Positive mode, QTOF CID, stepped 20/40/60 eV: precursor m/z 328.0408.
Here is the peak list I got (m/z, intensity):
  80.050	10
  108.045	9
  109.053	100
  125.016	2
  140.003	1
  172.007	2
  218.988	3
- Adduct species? [M+H]+
- Formula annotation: C14H14ClNO4S
- Enter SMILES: COc1cc(C)c(Cl)cc1S(=O)(=O)Nc1ccccc1O
